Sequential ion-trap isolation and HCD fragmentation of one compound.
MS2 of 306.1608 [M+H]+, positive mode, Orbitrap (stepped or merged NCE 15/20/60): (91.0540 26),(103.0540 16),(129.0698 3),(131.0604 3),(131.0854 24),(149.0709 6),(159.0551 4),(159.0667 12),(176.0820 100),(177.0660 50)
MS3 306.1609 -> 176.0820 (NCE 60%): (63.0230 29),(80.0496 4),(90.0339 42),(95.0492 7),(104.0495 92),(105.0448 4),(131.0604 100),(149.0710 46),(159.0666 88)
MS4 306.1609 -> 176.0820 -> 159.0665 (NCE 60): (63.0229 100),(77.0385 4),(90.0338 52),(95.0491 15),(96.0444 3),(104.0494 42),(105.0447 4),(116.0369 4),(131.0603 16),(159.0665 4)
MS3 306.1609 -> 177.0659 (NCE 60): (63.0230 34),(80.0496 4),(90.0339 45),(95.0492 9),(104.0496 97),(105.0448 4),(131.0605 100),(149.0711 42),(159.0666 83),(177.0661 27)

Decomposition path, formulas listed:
C19H20N3O+ -(C10H10)-> C9H10N3O+
formula	C19H19N3O
smiles	Cc1nc2c(C(=O)NC3(c4ccccc4)CCC3)cccc2[nH]1
